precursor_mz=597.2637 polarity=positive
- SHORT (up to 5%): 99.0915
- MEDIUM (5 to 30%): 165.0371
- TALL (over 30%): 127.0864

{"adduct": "[M+H]+", "formula": "C33H36N6O3S", "precursor_ion": "C33H37N6O3S+", "fragments": "165.0371 C9H9OS+, 127.0864 C6H11N2O+, 99.0915 C5H11N2+", "class": "Anilides", "smiles": "Cc1c(NC(=O)c2cc3c(s2)CCCC3)cccc1-c1cn(C)c(=O)c(Nc2ccc(C3C(=O)N(C)CCN3C)cc2)n1", "instrument": "Orbitrap ID-X", "collision_energy": "NCE 30%"}
